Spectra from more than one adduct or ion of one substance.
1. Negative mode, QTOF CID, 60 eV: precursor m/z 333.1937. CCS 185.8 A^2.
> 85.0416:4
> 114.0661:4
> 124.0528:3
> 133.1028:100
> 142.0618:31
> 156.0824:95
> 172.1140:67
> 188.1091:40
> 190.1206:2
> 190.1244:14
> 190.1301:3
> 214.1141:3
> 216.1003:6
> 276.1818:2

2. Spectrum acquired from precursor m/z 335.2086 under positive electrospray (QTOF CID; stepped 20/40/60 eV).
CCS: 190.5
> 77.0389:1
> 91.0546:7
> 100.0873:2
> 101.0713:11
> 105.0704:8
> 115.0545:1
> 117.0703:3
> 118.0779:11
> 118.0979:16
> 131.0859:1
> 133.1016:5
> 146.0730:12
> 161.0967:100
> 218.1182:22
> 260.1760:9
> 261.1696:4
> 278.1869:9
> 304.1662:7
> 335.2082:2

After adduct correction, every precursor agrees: 334.2010 from 333.1937 as [M-H]-; 334.2013 from 335.2086 as [M+H]+.
FORMULA: C17H26N4O3
FRAGMENTS: from the [M+H]+ precursor, 218.1182 C13H16NO2+; 161.0967 C11H13O+; 118.0979 C4H12N3O+; 118.0779 C9H10+; 101.0713 C4H9N2O+
SMILES: N(CCNC(=O)NC)C(=O)CNC(=O)c1ccc(C(C)(C)C)cc1
